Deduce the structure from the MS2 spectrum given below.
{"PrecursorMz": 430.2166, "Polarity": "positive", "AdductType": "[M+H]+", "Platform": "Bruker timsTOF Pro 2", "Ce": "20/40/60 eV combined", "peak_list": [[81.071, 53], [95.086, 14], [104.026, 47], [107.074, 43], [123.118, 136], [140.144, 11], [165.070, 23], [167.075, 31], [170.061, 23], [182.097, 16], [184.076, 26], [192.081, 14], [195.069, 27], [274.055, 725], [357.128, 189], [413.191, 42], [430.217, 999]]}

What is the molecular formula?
C23H31N3O3S
SMILES:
Cc1cccc(NS(=O)(=O)c2cccc(C(=O)NC3CC(C)(C)NC(C)(C)C3)c2)c1
